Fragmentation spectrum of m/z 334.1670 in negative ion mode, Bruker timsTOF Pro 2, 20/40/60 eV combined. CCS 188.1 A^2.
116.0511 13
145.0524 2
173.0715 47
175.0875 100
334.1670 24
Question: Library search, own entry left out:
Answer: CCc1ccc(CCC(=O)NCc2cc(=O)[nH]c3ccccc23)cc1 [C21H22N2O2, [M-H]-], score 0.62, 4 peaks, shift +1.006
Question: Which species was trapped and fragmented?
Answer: [M-H]-
Question: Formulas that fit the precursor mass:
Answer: C19H21N5O (-1.0 ppm), C19H26FNOS (+7.0 ppm), C9H24F3N7OS (+8.2 ppm); 26 CHNOPSFCl formulas within 10 ppm
Question: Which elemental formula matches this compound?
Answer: C19H21N5O
Question: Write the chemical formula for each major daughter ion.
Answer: 175.0875 C10H11N2O-; 116.0511 C8H6N-
Question: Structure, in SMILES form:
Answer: c1(CNc2ccc(C)cc2C(=O)NC)nnc(-c2ccccc2)n1C
